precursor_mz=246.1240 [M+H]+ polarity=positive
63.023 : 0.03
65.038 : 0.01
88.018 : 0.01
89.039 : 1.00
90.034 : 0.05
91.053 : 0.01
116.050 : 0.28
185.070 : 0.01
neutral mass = 245.1164
formula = C13H15N3O2
rdbe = 8
smiles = COc1cc(C#N)ccc1CNC1(C(N)=O)CC1
instrument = Bruker timsTOF Pro 2
collision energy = 60 eV
ccs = 161.1
